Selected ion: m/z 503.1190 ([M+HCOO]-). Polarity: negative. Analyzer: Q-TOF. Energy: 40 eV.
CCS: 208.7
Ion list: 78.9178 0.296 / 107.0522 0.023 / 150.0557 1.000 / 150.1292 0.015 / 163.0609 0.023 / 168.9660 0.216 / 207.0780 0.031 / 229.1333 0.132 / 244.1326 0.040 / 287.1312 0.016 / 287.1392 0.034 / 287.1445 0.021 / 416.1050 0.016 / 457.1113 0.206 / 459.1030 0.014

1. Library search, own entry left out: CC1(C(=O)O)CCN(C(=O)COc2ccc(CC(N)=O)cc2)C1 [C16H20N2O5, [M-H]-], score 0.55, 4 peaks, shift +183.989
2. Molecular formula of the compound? C23H27BrN2O3
3. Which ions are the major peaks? 168.9660 C7H6Br-; 150.0557 C8H8NO2-; 78.9178 Br-
4. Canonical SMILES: NC(=O)Cc1ccc(OCC(=O)NC2(Cc3ccc(Br)cc3)CCCCC2)cc1
